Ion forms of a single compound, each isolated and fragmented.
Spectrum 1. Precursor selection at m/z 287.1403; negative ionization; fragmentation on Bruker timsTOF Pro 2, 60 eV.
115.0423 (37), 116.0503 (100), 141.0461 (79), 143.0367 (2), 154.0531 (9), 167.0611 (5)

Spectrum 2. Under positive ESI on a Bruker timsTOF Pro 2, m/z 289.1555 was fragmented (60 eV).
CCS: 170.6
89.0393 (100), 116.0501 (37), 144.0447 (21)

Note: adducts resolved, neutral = 288.1476 from 287.1403 as [M-H]-; 288.1482 from 289.1555 as [M+H]+.
formula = C16H20N2O3
fragments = from the [M-H]- precursor, 167.0611 C11H7N2-; 141.0461 C9H5N2-; 116.0503 C8H6N-; 115.0423 C8H5N-
name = methyl 2-[(1H-indol-2-yl)formamido]-4-methylpentanoate
smiles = [nH]1c(C(=O)NC(CC(C)C)C(=O)OC)cc2ccccc12
